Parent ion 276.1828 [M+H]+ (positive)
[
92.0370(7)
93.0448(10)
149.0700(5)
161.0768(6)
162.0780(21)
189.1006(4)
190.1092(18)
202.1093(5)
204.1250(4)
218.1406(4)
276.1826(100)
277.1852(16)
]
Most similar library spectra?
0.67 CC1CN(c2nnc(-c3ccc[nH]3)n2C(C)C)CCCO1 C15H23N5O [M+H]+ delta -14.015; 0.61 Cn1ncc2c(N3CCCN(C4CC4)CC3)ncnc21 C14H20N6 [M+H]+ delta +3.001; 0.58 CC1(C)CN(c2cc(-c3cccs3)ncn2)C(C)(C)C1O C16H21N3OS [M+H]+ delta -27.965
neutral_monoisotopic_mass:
275.1746
Give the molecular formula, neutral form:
C14H21N5O
Top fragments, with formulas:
202.1093 C10H12N5+, 190.1092 C9H12N5+, 162.0780 C7H8N5+
The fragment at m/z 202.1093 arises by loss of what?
C4H10O
SMILES:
CCn1c(-c2ccc[nH]2)nnc1N1CCCOC(C)C1
What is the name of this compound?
4-[4-ethyl-5-(1H-pyrrol-2-yl)-4H-1,2,4-triazol-3-yl]-2-methyl-1,4-oxazepane
Instrument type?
Bruker timsTOF Pro 2
Energy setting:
20/40/60 eV combined
CCS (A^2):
162.5
